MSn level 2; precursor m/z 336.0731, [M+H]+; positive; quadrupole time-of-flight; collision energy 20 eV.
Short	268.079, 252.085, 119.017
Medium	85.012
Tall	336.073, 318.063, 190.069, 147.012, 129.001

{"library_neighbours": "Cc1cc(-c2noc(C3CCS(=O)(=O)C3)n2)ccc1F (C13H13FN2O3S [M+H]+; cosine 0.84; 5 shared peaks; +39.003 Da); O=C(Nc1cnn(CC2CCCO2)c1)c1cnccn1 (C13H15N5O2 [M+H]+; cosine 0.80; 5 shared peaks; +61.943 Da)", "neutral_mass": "335.0650", "candidate_formulas": "C10H14ClF4N3O3 (-0.5 ppm), C9H15ClN7O3P (-1.3 ppm), C16H17NO3S2 (+2.5 ppm), C9H11F6N5S (+5.6 ppm); 84 CHNOPSFCl formulas within 10 ppm", "formula": "C16H17NO3S2", "neutral_losses": "H2O (water) to 318.063", "smiles": "Cc1ccsc1-c1cccc(NC(=O)C2CCS(=O)(=O)C2)c1"}
